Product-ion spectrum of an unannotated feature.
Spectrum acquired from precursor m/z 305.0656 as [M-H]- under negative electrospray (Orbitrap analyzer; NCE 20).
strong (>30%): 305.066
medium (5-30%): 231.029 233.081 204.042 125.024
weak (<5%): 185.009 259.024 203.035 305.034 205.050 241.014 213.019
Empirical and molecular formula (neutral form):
C15H14O7
Which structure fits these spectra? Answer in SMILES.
CCOC(=O)c1ccc(CC(=O)c2ccc(O)c(O)c2O)o1
